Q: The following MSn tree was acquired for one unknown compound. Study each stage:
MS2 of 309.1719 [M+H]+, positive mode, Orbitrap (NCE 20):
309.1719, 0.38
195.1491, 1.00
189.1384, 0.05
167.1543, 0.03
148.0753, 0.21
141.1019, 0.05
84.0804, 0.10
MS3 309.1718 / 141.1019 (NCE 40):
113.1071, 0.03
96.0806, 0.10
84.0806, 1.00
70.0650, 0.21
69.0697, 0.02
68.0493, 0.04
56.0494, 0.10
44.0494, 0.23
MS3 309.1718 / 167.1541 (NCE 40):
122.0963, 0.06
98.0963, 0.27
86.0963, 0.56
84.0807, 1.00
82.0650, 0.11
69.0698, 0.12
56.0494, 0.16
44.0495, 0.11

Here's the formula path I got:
C15H22FN4O2+, minus C8H9FN2O gives C7H13N2O+
C15H22FN4O2+, minus C5H3FN2O2 gives C10H19N2+
Anyone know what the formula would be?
C15H21FN4O2
Best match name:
3-{4-[(5-fluoropyrimidin-2-yl)oxy]piperidin-1-yl}azepan-2-one
Identify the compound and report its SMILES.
c1(F)cnc(OC2CCN(C3CCCCNC3=O)CC2)nc1
